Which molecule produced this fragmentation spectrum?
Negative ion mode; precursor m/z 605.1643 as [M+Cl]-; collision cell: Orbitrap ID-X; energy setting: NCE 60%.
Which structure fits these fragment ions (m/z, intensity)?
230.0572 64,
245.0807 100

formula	C26H34O14
smiles	COc1cc(OC2OC(COC3OC(CO)C(O)C(O)C3O)C(O)C(O)C2O)c2c(O)c(C(C)=O)c(C)cc2c1
name	Torachrysone gentiobioside
